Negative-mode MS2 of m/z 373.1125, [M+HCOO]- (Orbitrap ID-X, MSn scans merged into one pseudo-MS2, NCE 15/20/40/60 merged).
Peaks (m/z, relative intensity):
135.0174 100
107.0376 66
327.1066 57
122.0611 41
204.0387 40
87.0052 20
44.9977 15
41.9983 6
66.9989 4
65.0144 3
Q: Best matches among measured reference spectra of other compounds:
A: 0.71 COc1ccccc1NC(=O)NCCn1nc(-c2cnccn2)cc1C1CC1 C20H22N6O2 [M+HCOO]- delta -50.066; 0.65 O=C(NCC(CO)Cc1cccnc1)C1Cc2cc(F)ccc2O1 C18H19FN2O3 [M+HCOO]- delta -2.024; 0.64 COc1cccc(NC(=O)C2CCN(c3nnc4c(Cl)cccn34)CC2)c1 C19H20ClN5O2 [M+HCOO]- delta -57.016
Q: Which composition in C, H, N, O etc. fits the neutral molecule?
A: C14H15F3N4O2
Q: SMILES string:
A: COc1cccc(NC(=O)NCCn2ccc(C(F)(F)F)n2)c1
